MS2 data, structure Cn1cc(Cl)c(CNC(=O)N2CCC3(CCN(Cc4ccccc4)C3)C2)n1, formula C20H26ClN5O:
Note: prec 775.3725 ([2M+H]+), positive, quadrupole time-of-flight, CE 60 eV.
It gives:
| m/z | I | annotation |
| --- | --- | --- |
| 243.150 | 1.00 | C15H19N2O+ |
| 388.190 | 0.50 | C20H27ClN5O+ |
| 217.171 | 0.46 |  |
| 129.022 | 0.24 | C5H6ClN2+ |
| 258.161 | 0.13 | C15H20N3O+ |
| 91.055 | 0.12 | C7H7+ |
| 125.110 | 0.04 | C7H13N2+ |
| 188.145 | 0.04 | C13H18N+ |
| 296.127 | 0.03 | C13H19ClN5O+ |
| 215.158 | 0.03 |  |
| 200.146 | 0.03 | C14H18N+ |
CCS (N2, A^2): 265.9
